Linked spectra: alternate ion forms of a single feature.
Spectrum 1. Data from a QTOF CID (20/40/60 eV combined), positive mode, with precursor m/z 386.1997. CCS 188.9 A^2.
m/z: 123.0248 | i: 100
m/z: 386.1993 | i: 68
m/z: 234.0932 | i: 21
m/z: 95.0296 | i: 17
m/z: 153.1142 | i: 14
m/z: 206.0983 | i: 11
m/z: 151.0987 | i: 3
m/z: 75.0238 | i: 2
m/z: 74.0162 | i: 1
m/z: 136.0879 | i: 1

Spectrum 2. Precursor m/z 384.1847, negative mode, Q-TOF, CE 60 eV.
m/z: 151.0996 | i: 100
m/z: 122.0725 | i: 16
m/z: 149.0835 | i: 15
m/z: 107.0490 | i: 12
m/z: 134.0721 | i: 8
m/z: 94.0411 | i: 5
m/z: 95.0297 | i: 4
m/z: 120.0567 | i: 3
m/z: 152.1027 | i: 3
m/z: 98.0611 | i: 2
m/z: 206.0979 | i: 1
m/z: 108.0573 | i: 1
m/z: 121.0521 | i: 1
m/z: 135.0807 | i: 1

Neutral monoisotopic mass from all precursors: 385.1924 from 386.1997 as [M+H]+; 385.1920 from 384.1847 as [M-H]-.
Q: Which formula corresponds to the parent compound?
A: C20H24FN5O2
Q: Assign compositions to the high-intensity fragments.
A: from the [M-H]- precursor, 149.0835 C7H9N4-; 134.0721 C7H8N3-; 122.0725 C6H8N3-; 107.0490 C7H7O-; 94.0411 C4H4N3-
Q: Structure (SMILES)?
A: O=C(c1ccc(F)cc1)N1CCCC(C(=O)N2CCC(c3nnc[nH]3)CC2)C1
